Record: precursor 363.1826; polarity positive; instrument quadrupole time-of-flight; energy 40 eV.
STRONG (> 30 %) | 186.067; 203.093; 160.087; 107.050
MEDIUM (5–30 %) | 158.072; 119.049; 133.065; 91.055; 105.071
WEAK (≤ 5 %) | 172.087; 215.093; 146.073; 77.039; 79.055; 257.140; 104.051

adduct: [M+H]+
candidate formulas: C14H27F4N2O2P (+1.9 ppm), C21H22N4O2 (+2.9 ppm), C10H24F2N6O6 (+7.7 ppm); 63 CHNOPSFCl formulas within 10 ppm
formula: C21H22N4O2
precursor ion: C21H23N4O2+
diagnostic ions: 91.055 = benzyl/tropylium; 77.039 = phenyl
smiles: Cn1cnc(-c2ccc(C(=O)NCc3ccccc3OCC3CC3)cc2)n1
name: N-{[2-(cyclopropylmethoxy)phenyl]methyl}-4-(1-methyl-1H-1,2,4-triazol-3-yl)benzamide
